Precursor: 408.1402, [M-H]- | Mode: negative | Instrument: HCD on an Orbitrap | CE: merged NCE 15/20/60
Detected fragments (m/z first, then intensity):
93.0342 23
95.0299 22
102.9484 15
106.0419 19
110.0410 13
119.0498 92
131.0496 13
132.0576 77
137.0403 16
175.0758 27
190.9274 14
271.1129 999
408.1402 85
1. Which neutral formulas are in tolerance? C13H28N7O2PS2 (-2.1 ppm), C17H29FNO5PS (-3.3 ppm), C24H21F2NO3 (-3.6 ppm); 72 CHNOPSFCl formulas within 5 ppm
2. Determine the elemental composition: C24H21F2NO3
3. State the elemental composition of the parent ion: C24H20F2NO3-
4. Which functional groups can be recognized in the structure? lactam, phenol, alcohol, benzene ring, aryl fluoride
5. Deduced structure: O=C1C(CCC(O)c2ccc(F)cc2)C(c2ccc(O)cc2)N1c1ccc(F)cc1
6. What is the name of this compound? Ezetimibe
